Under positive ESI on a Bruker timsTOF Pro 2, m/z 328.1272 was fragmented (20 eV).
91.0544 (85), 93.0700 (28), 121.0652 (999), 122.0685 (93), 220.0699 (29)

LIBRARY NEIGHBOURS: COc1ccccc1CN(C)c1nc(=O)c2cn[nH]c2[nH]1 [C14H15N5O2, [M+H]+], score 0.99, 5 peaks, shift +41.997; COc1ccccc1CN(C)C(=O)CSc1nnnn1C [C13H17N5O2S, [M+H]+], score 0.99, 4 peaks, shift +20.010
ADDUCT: [M+H]+
CANDIDATE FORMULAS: C10H22N3O7P (+1.2 ppm), C15H16F3N3O2 (+1.4 ppm), C12H18ClN7O2 (-3.4 ppm); 51 CHNOPSFCl formulas within 10 ppm
FORMULA: C15H16F3N3O2
FRAGMENTS: 121.0652 C8H9O+; 91.0544 C7H7+
SMILES: COc1ccccc1CN(CCO)c1nccc(C(F)(F)F)n1
